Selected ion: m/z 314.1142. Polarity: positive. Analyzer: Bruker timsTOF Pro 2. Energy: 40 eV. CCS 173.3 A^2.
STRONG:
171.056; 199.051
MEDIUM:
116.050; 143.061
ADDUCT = [M+H]+
NEUTRAL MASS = 313.1063
FORMULA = C16H15N3O4
RDBE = 11
GROUPS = carboxylic acid, amide, benzene ring, pyrrolidine
SMILES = C(=O)(O)C1CCCN1C(=O)c1cccc(Oc2cnccn2)c1
